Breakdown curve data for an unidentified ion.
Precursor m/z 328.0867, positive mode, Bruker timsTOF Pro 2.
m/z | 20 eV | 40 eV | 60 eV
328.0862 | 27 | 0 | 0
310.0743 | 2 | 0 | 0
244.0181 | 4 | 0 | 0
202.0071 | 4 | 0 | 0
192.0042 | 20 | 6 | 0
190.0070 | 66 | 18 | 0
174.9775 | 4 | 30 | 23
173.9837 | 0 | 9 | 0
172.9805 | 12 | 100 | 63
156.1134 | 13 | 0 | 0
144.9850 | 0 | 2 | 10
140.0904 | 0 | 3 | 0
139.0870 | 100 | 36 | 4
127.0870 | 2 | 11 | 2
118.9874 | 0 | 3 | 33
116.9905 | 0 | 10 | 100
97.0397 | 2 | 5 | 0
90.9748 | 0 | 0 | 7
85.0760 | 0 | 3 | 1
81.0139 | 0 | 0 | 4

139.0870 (C7H11N2O+) is most intense at low collision energy but is overtaken by 116.9905 (C5H3ClF+) at high collision energy.
Question: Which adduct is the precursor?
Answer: [M+H]+
Question: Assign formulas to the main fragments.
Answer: 190.0070 C7H6ClFNO2+, 172.9805 C7H3ClFO2+, 156.1134 C7H14N3O+, 139.0870 C7H11N2O+, 127.0870 C6H11N2O+, 116.9905 C5H3ClF+
Question: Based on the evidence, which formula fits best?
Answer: C14H15ClFN3O3
Question: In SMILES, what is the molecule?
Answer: CC(C)c1noc(CCNC(=O)c2cc(F)cc(Cl)c2O)n1
